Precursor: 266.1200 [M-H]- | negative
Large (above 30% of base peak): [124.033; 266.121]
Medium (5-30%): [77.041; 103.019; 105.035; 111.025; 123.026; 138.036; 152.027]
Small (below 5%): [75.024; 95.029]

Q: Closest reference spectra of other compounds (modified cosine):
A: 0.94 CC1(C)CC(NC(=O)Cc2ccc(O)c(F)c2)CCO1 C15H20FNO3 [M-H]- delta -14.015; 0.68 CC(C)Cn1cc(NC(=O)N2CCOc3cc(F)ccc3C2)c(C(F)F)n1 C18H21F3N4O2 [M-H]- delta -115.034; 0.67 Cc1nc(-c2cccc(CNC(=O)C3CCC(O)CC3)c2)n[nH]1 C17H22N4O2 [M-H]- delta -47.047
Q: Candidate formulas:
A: C14H18FNO3 (+0.8 ppm), C10H17N7S (+2.5 ppm), C9H19ClFN5O (+4.0 ppm), C9H21N3O4S (+7.5 ppm), C12H15F2N5 (-8.5 ppm); 16 CHNOPSFCl formulas within 10 ppm
Q: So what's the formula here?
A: C14H18FNO3
Q: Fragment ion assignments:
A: 152.027 C8H5FO2-; 138.036 C7H5FNO-; 124.033 C7H5FO-; 123.026 C7H4FO-; 111.025 C6H4FO-; 103.019 C7H3O-; 95.029 C6H4F-; 75.024 C6H3-
Q: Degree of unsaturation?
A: 6
Q: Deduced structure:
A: O=C(Cc1ccc(O)c(F)c1)NCC1CCCOC1
Q: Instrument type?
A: Bruker timsTOF Pro 2
Q: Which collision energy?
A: 40 eV
Q: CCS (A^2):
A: 165.2
